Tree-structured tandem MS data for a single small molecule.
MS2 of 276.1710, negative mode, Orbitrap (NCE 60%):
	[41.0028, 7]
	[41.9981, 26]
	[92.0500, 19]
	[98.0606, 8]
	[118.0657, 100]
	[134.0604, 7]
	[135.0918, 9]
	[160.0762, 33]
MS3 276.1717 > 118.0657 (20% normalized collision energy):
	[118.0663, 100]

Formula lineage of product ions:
C15H22N3O2- -(C7H14N2O2)-> C8H8N-
Question: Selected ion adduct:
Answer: [M-H]-
Question: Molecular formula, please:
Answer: C15H23N3O2
Question: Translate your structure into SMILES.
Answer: CNCCCC(=O)NC(C)c1cccc(NC(C)=O)c1
